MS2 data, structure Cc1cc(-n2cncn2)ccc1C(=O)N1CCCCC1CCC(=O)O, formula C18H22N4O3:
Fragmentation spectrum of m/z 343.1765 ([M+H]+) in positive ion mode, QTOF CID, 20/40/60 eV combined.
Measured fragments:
m/z        rel. int.
=====================
343.1774   100
159.0625   45
186.0670   30
131.0608   9
158.0719   6
104.0496   4
132.0525   3
204.0773   2
89.0387    2
